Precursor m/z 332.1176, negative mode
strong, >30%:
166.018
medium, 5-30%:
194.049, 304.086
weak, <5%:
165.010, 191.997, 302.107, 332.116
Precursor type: [M-H]-
Elemental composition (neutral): C17H20ClN3O2
Compound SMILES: CCn1c(NC(=O)C2CC23CCOCC3)nc2cc(Cl)ccc21
Which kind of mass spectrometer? Bruker timsTOF Pro 2
Which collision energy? 40 eV
CCS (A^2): 193.2
